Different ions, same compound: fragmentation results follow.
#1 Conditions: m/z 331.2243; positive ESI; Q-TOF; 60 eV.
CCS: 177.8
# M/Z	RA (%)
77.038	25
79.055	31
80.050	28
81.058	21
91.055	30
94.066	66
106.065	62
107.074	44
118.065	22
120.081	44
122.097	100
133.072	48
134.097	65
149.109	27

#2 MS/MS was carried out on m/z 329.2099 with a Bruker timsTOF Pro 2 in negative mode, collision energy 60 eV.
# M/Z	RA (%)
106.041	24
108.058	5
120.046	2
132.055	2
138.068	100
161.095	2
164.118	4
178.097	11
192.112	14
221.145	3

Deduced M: 330.2170 from 331.2243 as [M+H]+, 330.2172 from 329.2099 as [M-H]-.
Formula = C17H26N6O
Fragments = from the [M+H]+ precursor, 134.097 C9H12N+, 122.097 C8H12N+, 120.081 C8H10N+, 106.065 C7H8N+, 94.066 C6H8N+
Smiles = C(CN1CC(c2nc(COC)n[nH]2)C(C2CC2)C1)c1ccnn1C
